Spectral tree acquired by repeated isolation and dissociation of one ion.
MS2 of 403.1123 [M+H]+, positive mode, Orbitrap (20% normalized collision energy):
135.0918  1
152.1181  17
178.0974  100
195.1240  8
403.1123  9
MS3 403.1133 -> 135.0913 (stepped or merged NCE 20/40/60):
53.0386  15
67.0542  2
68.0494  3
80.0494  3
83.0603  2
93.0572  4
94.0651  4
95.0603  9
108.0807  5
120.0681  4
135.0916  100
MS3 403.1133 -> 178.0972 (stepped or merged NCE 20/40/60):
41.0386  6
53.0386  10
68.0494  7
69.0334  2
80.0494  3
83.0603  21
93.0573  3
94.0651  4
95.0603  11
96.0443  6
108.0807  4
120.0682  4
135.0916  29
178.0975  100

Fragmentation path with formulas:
C19H24BrN4O+ -(C11H13BrN2O)-> C8H11N2+
C19H24BrN4O+ -(C10H12BrN)-> C9H12N3O+
What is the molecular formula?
C19H23BrN4O
Resolved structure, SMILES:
C(=O)(NCC1(c2cccc(Br)c2)CC1)N1CCC(n2cc(C)cn2)C1
